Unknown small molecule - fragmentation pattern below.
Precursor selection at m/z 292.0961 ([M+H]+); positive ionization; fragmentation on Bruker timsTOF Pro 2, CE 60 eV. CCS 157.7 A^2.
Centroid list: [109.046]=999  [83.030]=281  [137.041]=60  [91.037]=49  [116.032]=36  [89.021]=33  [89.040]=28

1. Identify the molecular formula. C13H13F4NO2
2. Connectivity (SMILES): Cc1ccc(F)cc1C(=O)N1CCC(O)(C(F)(F)F)C1
